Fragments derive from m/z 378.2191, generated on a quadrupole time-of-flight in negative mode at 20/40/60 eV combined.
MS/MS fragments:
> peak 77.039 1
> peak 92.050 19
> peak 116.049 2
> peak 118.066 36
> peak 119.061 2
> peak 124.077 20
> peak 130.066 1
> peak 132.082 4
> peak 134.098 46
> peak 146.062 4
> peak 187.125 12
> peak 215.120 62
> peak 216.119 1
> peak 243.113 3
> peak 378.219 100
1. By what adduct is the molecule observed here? [M-H]-
2. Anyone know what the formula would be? C23H29N3O2
3. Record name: N-phenyl-1-{[phenyl(propan-2-yl)carbamoyl]methyl}piperidine-3-carboxamide
4. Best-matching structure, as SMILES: CC(C)N(C(=O)CN1CCCC(C(=O)Nc2ccccc2)C1)c1ccccc1
